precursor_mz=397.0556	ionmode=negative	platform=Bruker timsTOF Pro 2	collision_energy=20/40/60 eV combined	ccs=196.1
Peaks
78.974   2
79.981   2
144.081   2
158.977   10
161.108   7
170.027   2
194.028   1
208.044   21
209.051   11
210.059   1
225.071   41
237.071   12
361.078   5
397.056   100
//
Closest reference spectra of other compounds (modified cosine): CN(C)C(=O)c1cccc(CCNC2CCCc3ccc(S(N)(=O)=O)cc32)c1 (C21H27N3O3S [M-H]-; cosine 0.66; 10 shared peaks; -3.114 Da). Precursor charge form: [M-H]-. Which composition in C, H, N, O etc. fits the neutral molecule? C18H20Cl2N2O2S. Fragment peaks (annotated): 361.078 C18H18ClN2O2S-; 237.071 C11H13N2O2S-; 208.044 C10H10NO2S-; 158.977 C7H5Cl2-. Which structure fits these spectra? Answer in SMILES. O=S(N)(=O)c1ccc2c(c1)C(NCCc1cc(Cl)cc(Cl)c1)CCC2.
